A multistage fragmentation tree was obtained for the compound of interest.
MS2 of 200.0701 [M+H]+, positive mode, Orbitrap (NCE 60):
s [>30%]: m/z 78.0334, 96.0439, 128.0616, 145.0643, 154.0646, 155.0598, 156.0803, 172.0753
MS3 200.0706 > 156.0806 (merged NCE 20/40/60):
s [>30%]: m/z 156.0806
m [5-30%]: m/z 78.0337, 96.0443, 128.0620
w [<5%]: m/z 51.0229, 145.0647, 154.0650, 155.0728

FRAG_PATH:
C12H10NO2+ -(CO2)-> C11H10N+
- Which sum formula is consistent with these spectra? C12H9NO2
- Proper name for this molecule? 3-Phenylisonicotinic acid
- Proposed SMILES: c1nccc(C(=O)O)c1-c1ccccc1
